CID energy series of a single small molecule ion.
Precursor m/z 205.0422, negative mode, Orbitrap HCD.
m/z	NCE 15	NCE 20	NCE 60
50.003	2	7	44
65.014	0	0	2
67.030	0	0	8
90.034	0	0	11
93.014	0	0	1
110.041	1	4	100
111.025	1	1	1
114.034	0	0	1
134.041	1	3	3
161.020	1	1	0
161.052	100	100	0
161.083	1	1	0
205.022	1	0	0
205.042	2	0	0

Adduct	[M-H]-
Fragments	161.052 C9H6FN2-; 50.003 C3N-
Formula	C10H7FN2O2
Smiles	O=C(O)c1cncn1-c1ccc(F)cc1
Name	1-(4-fluorophenyl)-1H-imidazole-5-carboxylic acid
